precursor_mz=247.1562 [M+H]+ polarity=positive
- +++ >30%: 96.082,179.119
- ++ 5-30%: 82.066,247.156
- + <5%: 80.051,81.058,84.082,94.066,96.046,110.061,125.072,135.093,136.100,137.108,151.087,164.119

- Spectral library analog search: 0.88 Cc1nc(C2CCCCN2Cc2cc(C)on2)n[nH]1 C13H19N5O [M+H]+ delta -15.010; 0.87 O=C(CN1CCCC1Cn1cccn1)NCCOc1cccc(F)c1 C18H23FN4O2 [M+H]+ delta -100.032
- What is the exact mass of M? 246.1481
- What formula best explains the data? C13H18N4O
- Main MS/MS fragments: 179.119 C10H15N2O+, 164.119 C9H14N3+, 96.082 C6H10N+, 82.066 C5H8N+
- Compound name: 5-methyl-3-({2-[(1H-pyrazol-1-yl)methyl]pyrrolidin-1-yl}methyl)-1,2-oxazole
- SMILES: Cc1cc(CN2CCCC2Cn2cccn2)no1
- Instrument: Bruker timsTOF Pro 2
- CE: 20/40/60 eV combined
- CCS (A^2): 153.6
